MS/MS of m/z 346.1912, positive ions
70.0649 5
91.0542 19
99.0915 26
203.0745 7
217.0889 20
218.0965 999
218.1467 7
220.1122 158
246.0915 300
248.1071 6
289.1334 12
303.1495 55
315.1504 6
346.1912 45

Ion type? [M+H]+. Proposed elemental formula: C22H23N3O. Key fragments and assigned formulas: 303.1495 C20H19N2O+; 246.0915 C17H12NO+; 220.1122 C16H14N+; 218.0965 C16H12N+. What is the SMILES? Cc1cccc(-c2cc(C(=O)N3CCN(C)CC3)c3ccccc3n2)c1. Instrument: Orbitrap ID-X. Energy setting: 45% (normalized).
